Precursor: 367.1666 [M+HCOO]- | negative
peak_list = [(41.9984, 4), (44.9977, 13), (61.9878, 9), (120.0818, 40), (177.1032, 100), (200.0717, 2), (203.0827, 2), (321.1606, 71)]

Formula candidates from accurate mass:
C12H24ClFN6O (-0.1 ppm), C20H22N2O2 (+0.8 ppm), C12H26N4O4S (+2.9 ppm), C15H23ClN6 (+3.5 ppm), C10H23FN8OS (-4.8 ppm); 16 CHNOPSFCl formulas within 5 ppm
Neutral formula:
C20H22N2O2
List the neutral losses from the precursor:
CH2O2 (formic acid from the adduct) to 321.1606
Indicative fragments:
41.9984 = cyanate
What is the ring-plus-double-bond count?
11
Structural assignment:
Cc1ccc(NC(=O)CN2CC(c3ccccc3)CC2=O)cc1C
Which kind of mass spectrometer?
Orbitrap ID-X, MSn scans merged into one pseudo-MS2
CE:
NCE 15/20/40/60 merged
